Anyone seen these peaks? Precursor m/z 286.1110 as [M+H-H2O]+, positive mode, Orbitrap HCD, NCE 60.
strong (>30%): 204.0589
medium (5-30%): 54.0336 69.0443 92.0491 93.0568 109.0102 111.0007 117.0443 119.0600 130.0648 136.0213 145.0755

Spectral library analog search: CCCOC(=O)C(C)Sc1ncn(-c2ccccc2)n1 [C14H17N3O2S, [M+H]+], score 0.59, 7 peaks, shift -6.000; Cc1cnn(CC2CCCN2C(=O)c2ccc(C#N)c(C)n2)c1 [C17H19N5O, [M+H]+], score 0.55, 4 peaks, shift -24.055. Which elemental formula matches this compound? C14H17N5OS. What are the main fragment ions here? 204.0589 C10H10N3S+, 136.0213 C7H6NS+, 119.0600 C7H7N2+, 117.0443 C7H5N2+, 93.0568 C6H7N+, 92.0491 C6H6N+, 69.0443 C3H5N2+, 54.0336 C3H4N+. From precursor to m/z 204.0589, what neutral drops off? C4H6N2. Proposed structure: Cc1cnn(CCC(=O)NNC(=S)Nc2ccccc2)c1.
